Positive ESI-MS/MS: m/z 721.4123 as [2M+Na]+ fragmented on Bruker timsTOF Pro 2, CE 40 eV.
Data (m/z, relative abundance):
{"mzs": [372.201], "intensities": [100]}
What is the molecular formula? C17H27N5O3
